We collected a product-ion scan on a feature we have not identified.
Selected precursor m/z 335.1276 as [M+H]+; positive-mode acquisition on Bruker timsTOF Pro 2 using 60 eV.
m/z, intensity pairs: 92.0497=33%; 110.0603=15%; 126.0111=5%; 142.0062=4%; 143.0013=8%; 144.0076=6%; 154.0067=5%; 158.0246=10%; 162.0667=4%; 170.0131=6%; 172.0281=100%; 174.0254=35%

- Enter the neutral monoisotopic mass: 334.1197
- Parent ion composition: C16H20ClN4O2+
- Anyone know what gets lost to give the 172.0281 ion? C10H13NO
- Formula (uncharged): C16H19ClN4O2
- Ring/double-bond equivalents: 9
- Annotation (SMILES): c1(Cl)c(N2CCC(Oc3cccc(C)n3)CC2)cnn(C)c1=O
